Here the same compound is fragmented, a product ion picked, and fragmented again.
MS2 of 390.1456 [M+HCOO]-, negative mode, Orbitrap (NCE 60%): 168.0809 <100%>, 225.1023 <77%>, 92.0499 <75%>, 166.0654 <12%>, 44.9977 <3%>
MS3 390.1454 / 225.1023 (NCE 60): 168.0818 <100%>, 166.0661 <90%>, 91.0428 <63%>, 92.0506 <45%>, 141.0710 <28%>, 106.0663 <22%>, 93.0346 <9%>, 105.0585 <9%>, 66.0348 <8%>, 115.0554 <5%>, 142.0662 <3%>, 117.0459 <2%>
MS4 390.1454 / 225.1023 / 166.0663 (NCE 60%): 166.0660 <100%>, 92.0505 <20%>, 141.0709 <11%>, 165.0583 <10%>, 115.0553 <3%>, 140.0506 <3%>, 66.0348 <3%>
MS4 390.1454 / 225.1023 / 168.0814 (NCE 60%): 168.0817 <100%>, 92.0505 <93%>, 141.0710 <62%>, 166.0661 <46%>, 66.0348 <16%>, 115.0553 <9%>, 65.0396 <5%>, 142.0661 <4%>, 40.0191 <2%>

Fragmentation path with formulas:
C22H20N3O4-, minus C8H7NO3 gives C14H13N2O-, minus C2H5NO gives C12H8N-
C22H20N3O4-, minus C8H7NO3 gives C14H13N2O-, minus C2H3NO gives C12H10N-
Q: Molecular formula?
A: C21H19N3O2
Q: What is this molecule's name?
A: 3-[(anilinocarbonyl)amino]-N-methyl-N-phenylbenzamide
Q: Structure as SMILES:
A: CN(C(=O)c1cccc(NC(=O)Nc2ccccc2)c1)c1ccccc1
